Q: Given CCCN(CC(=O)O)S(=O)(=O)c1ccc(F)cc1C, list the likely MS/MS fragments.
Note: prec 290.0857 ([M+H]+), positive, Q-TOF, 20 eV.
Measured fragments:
72.082:145 109.045:310 137.051:46 152.038:38 173.007:999 202.033:27 244.081:955
Collision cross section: 155.2
